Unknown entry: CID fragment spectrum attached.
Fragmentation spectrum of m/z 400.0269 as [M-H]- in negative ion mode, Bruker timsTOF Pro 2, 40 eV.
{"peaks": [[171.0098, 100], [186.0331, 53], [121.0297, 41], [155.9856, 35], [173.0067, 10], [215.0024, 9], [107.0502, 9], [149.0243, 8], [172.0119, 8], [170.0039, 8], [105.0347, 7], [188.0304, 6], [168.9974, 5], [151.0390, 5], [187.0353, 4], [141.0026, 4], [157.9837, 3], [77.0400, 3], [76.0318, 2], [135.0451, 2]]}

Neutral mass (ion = [M-H]-): 400.0269 + 1.0073 = 401.0342 Da.
formula_candidates=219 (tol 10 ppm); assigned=C16H16ClNO7S; error=+1.4 ppm; rdbe=9
Fragment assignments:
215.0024 C8H7O5S-, loss of C8H8ClNO2
186.0331 C8H9ClNO2-, loss of C8H6O5S
168.9974 C7H5O3S-, loss of C9H10ClNO4
149.0243 C8H5O3-, loss of C8H10ClNO4S
121.0297 C7H5O2-, loss of C9H10ClNO5S
107.0502 C7H7O-, loss of C9H8ClNO6S
105.0347 C7H5O-, loss of C9H10ClNO6S
The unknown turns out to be 3-[(5-chloro-2,4-dimethoxyphenyl)sulfamoyl]-4-methoxybenzoic acid; its formula is C16H16ClNO7S and its SMILES is c1c(C(=O)O)ccc(OC)c1S(=O)(=O)Nc1cc(Cl)c(OC)cc1OC.
